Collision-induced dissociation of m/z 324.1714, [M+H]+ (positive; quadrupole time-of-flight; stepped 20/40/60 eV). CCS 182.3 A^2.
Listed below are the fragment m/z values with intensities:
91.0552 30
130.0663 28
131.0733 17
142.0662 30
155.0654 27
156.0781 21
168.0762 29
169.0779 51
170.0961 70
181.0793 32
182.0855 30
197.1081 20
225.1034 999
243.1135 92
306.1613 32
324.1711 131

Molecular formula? C19H21N3O2
In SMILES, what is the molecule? C(O)C(CC#C)NC(=O)c1nn(-c2ccccc2C)c2c1CCC2
Compound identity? N-(1-hydroxypent-4-yn-2-yl)-1-(2-methylphenyl)-1H,4H,5H,6H-cyclopenta[c]pyrazole-3-carboxamide
